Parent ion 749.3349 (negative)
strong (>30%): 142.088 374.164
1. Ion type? [2M-H]-
2. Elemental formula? C18H22FN5O3
3. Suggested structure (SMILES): CC1CC(C(=O)O)CN(C(=O)NCc2ncn(Cc3cccc(F)c3)n2)C1
4. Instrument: Bruker timsTOF Pro 2
5. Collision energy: 20/40/60 eV combined
6. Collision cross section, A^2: 256.4
